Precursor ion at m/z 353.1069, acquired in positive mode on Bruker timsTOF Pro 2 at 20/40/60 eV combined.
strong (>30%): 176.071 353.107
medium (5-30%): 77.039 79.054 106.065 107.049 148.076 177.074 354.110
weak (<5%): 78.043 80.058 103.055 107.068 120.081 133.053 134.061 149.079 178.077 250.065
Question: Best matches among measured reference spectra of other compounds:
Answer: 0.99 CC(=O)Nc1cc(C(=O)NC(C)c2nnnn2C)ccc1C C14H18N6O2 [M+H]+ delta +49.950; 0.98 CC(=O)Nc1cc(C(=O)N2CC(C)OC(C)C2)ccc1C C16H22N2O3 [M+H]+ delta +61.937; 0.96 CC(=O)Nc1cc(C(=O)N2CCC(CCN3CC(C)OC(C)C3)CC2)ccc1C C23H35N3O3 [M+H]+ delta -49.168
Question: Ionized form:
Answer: [M+H]+
Question: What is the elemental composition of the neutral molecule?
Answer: C18H16N4O2S
Question: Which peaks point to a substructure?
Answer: 77.039 = phenyl
Question: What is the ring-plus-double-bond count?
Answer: 13
Question: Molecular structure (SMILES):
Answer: CC(=O)Nc1cc(C(=O)Nc2nc(-c3ccccc3)ns2)ccc1C
